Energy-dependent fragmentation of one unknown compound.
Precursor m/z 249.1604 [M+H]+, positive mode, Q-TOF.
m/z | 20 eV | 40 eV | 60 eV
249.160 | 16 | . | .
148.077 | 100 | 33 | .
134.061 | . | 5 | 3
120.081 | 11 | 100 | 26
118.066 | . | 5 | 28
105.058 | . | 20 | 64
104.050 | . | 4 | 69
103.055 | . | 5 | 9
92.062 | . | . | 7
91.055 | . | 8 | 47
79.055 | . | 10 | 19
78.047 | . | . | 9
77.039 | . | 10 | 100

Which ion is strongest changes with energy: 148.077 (C9H10NO+) at the low end, 77.039 (C6H5+) at the high end.
Question: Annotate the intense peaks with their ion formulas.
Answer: 148.077 C9H10NO+, 120.081 C8H10N+, 118.066 C8H8N+, 105.058 C7H7N+, 104.050 C7H6N+, 91.055 C7H7+, 79.055 C6H7+, 77.039 C6H5+
Question: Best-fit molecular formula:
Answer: C14H20N2O2
Question: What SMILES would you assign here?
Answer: CN(C)c1cccc(C(=O)NCC2CCCO2)c1
